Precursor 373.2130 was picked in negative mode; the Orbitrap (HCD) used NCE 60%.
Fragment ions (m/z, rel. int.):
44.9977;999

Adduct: [M+HCOO]-
Neutral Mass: 328.2151
Candidate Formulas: C20H28N2O2 (-0.9 ppm), C11H30FN6O2P (-1.2 ppm), C15H29ClN6 (+1.8 ppm), C13H25FN8O (+3.8 ppm), C17H29FN2O3 (-4.3 ppm); 11 CHNOPSFCl formulas within 5 ppm
Formula: C20H28N2O2
Groups: urea; benzene ring
Name: 1-(2-cyclopropyloxan-4-yl)-3-(3,3-dimethyl-2,3-dihydro-1H-inden-1-yl)urea
Smiles: CC1(C)CC(NC(=O)NC2CCOC(C3CC3)C2)c2ccccc21
